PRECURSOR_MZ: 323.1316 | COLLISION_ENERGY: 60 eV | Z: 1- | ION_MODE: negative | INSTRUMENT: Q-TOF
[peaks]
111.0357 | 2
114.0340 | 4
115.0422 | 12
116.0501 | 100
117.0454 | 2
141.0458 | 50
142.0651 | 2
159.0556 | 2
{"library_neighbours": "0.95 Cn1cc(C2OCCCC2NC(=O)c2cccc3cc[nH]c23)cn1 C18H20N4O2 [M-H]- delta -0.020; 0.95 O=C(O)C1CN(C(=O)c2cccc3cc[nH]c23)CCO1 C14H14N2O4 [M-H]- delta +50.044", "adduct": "[M-H]-", "neutral_mass": "324.1386", "formula": "C18H17FN4O", "fragments": "141.0458 C9H5N2-, 116.0501 C8H6N-, 114.0340 C8H4N-", "smiles": "C1C(NC(=O)c2ccc3[nH]ccc3c2)CCN1c1ncccc1F"}
